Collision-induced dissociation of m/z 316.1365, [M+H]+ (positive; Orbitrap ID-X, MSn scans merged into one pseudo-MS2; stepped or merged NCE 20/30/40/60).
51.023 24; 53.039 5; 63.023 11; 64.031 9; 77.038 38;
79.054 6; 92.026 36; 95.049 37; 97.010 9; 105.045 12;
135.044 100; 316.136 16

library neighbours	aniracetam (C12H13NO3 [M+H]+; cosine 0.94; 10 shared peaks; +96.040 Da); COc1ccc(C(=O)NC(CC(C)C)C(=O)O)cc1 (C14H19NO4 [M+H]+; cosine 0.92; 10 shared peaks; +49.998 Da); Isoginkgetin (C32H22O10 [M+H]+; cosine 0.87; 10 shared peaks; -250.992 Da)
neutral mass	315.1293
formula	C18H21NO2S
diagnostic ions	135.044 = methylenedioxybenzyl or methoxybenzoyl; 77.038 = phenyl
rdbe	9
smiles	COc1ccccc1C(=O)NCC1(c2ccsc2)CCCC1
